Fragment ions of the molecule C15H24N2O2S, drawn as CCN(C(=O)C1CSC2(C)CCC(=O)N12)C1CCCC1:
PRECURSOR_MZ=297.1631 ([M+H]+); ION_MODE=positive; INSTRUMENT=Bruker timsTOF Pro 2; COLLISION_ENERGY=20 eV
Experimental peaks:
98.061 4
114.128 8
156.048 100
184.043 55
200.111 7
229.101 23
279.153 3
297.164 27
